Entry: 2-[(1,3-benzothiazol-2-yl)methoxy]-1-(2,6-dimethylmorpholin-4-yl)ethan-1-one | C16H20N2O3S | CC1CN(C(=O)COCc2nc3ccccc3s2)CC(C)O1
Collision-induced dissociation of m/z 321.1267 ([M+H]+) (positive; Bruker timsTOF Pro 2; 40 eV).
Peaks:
# > 30 %
148.022
# 5–30 %
104.050	150.018
# ≤ 5 %
155.027
